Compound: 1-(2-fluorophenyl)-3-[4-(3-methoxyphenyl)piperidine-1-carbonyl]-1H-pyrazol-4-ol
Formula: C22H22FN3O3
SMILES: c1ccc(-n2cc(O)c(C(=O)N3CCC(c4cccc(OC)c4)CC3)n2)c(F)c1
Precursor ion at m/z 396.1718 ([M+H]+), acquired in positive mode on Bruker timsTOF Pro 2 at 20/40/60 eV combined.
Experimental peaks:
(84.081, 4) <C5H10N+>, (95.030, 4) <C6H4F+>, (122.041, 19), (150.036, 2), (192.139, 49), (205.042, 93) <C10H6FN2O2+>, (396.173, 100) <C22H23FN3O3+>
Collision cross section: 200.8
